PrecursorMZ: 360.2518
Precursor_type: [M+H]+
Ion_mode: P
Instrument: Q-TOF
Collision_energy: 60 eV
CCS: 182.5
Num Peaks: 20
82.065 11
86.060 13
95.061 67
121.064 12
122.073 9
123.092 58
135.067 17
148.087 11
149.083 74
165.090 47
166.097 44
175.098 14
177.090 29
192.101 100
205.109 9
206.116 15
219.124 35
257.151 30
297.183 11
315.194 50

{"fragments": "315.194 C16H23N6O+; 257.151 C13H17N6+; 219.124 C11H15N4O+; 166.097 C8H12N3O+; 149.083 C7H9N4+; 135.067 C6H7N4+; 123.092 C7H11N2+; 95.061 C5H7N2+", "neutral_losses": "C2H7N (dimethylamine or ethylamine) to 315.194", "formula": "C18H29N7O", "rdbe": "8", "groups": "alcohol, tertiary amine, aniline nitrogen, pyrrolidine, pyrazole, pyrimidine", "smiles": "CN(C)CC1CC(O)CN1c1cc(NCCCc2ccnn2C)ncn1"}
